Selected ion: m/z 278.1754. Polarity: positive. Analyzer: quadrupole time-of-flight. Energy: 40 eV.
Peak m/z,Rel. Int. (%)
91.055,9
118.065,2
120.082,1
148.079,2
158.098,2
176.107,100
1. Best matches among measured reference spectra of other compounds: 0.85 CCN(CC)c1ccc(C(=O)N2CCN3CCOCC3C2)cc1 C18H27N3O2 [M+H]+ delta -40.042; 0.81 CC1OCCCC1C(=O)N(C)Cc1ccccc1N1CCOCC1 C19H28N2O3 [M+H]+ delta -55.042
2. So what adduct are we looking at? [M+H]+
3. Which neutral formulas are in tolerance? C16H23NO3 (+1.2 ppm), C10H24N5O2P (+4.9 ppm), C9H20FN7O2 (+6.8 ppm), C14H20FN5 (-7.8 ppm); 8 CHNOPSFCl formulas within 10 ppm
4. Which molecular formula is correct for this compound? C16H23NO3
5. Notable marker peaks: 91.055 = benzyl/tropylium
6. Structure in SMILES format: CC(C)(C)OC(C(=O)N1CCC(O)C1)c1ccccc1
7. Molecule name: 2-(tert-butoxy)-1-[(3S)-3-hydroxypyrrolidin-1-yl]-2-phenylethan-1-one
